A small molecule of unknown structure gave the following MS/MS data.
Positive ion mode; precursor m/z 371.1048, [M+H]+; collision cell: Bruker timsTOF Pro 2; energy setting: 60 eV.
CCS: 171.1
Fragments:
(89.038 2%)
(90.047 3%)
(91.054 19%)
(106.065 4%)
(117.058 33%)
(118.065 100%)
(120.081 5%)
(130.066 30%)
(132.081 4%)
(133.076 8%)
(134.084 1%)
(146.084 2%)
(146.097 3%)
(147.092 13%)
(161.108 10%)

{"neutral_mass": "370.0963", "diagnostic_ions": "91.054 = benzyl/tropylium", "formula": "C17H17F3N2O2S", "groups": "tertiary amine; aniline nitrogen; sulfonamide; benzene ring; trifluoromethyl", "name": "4-methyl-1-[2-(trifluoromethyl)benzenesulfonyl]-2,3,4,5-tetrahydro-1H-1,4-benzodiazepine", "smiles": "S(=O)(=O)(c1ccccc1C(F)(F)F)N1CCN(C)Cc2ccccc21"}
